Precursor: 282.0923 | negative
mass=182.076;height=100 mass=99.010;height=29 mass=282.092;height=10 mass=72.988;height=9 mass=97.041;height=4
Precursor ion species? [M-H]-
Formula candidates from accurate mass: C12H14F5NO (+0.1 ppm), C12H17N3O3S (+1.8 ppm), C13H10FN7 (+5.0 ppm), C14H15F2NO3 (-8.6 ppm); 29 CHNOPSFCl formulas within 10 ppm
Molecular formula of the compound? C12H17N3O3S
What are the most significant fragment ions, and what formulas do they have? 182.076 C8H12N3S-, 99.010 C4H3O3-
Assigned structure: C1(c2nnc(NC(=O)CCC(=O)O)s2)CCCCC1
Instrument: Bruker timsTOF Pro 2
Collision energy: stepped 20/40/60 eV
Collision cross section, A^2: 169.9
